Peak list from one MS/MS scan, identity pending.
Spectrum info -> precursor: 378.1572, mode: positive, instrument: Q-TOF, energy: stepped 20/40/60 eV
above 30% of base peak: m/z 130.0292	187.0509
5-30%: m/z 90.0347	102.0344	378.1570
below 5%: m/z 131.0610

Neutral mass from [M+H]+: 378.1572 - 1.0073 = 377.1499 Da.
Tolerance 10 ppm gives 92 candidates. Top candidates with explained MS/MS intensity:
C17H20FN5O4 0.0 ppm, 100%
C20H19N5O3 +3.0 ppm, 100%
C20H19F4N3 -4.2 ppm, 100%
Product-ion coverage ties C20H19N5O3 with C20H19F4N3; formula assigned as C20H19N5O3 (+3.0 ppm, RDBE 14).
How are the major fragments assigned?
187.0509 C10H7N2O2+, loss of C10H13N3O
131.0610 C8H7N2+, loss of C12H13N3O3
130.0292 C8H4NO+, loss of C12H16N4O2
102.0344 C7H4N+, loss of C13H16N4O3
90.0347 C6H4N+, loss of C14H16N4O3
Product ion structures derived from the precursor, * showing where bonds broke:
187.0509 *C(=O)c1ccccc1-c1nc(C)no1
With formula C20H19N5O3, the structure that explains the spectrum is Cc1noc(-c2ccccc2C(=O)N2CCN(C(=O)c3ccccn3)CC2)n1.
